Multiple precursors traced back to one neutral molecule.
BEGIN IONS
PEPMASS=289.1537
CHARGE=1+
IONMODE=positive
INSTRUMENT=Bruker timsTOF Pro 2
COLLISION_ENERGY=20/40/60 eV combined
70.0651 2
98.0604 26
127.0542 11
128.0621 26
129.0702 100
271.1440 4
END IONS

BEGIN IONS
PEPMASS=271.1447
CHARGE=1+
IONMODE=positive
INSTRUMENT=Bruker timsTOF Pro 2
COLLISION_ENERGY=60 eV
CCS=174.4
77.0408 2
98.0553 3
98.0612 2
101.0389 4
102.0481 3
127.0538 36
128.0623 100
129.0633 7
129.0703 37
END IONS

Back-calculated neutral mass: 288.1464 from 289.1537 as [M+H]+, 288.1480 from 271.1447 as [M+H-H2O]+.
1. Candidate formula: C16H20N2O3
2. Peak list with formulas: from the [M+H-H2O]+ precursor, 129.0703 C10H9+; 128.0623 C10H8+; 127.0538 C10H7+; 101.0389 C8H5+
3. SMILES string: c1ccc2c(c1)CC(O)(CNC(=O)C1CCC(=O)N1C)C2
4. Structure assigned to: N-[(2-hydroxy-2,3-dihydro-1H-inden-2-yl)methyl]-1-methyl-5-oxopyrrolidine-2-carboxamide
